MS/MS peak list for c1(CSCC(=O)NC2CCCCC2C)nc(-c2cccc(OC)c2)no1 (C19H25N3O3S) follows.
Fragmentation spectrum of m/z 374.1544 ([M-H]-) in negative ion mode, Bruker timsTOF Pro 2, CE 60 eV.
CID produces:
m/z | 102.0021 | 112.9839 | 118.0293 | 185.0360 | 186.0949 | 198.0999 | 199.0989
INTENSITY | 100 | 3 | 19 | 3 | 13 | 3 | 5
label | C3H4NOS- | - | - | - | C9H16NOS- | - | -
Collision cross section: 185.9
